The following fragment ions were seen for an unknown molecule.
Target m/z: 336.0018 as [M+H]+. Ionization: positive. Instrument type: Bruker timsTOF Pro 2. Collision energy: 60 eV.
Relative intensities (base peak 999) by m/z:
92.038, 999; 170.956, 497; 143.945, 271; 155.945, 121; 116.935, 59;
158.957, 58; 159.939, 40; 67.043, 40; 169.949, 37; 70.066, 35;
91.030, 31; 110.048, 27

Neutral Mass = 334.9939
Diagnostic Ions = 70.066 = pyrrolinium (proline/pyrrolidine immonium)
Formula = C10H14BrN3O3S
Rdbe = 5
Groups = methoxy, aniline nitrogen, sulfonamide, pyridine, pyrrolidine, aryl bromide
Smiles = COC1CCN(S(=O)(=O)c2cc(Br)cnc2N)C1
Name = 5-bromo-3-[(3-methoxypyrrolidin-1-yl)sulfonyl]pyridin-2-amine
